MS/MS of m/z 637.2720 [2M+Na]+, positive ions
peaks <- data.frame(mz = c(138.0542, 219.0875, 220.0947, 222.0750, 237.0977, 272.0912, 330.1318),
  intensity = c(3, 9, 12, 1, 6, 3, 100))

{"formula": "C16H21NO5", "smiles": "C1N(C(=O)C(Oc2ccccc2)C(C)(C)O)CC1(C)C(=O)O", "instrument": "Bruker timsTOF Pro 2", "collision_energy": "60 eV", "ccs": "249.9"}
